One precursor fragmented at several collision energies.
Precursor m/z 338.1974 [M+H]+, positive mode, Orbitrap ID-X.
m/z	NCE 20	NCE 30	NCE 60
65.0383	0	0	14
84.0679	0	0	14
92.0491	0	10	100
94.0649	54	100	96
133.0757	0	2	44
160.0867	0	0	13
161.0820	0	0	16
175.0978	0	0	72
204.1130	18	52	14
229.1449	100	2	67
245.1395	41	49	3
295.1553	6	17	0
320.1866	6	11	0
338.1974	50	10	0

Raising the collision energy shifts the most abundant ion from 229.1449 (C13H17N4+) to 92.0491 (C6H6N+).
Fragments: 320.1866 C19H22N5+, 295.1553 C17H19N4O+, 245.1395 C13H17N4O+, 229.1449 C13H17N4+, 204.1130 C11H14N3O+, 175.0978 C9H11N4+, 160.0867 C9H10N3+, 133.0757 C8H9N2+
Formula: C19H23N5O
Smiles: Cc1cc(C(=O)N2CCN(Cc3cccnc3)CC2)nc(C2CC2)n1
